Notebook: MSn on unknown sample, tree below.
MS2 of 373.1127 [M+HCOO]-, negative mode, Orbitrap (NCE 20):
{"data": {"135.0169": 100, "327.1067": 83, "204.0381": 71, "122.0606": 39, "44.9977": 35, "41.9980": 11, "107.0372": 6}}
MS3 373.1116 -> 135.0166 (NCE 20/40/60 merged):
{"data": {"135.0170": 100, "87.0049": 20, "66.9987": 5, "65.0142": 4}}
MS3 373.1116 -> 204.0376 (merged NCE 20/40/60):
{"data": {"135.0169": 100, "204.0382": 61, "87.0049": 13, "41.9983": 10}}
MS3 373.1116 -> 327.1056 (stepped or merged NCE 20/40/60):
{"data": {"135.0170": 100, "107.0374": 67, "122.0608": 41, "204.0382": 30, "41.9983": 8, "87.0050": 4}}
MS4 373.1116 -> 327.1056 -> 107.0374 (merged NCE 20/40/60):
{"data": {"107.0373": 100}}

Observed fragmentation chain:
C15H16F3N4O4- -(CH2O2)-> C14H14F3N4O2-
Q: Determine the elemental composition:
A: C14H15F3N4O2
Q: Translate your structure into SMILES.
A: COc1cccc(NC(=O)NCCn2ccc(C(F)(F)F)n2)c1
